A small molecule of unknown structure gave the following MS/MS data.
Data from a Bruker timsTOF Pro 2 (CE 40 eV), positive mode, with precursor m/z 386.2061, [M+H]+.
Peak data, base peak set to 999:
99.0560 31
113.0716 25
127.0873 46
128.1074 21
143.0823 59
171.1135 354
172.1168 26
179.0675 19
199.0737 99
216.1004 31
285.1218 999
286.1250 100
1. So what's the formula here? C19H26F3N3O2
2. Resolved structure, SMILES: O=C(NCCN1CCCOCC1)N1CCC(c2ccccc2C(F)(F)F)C1
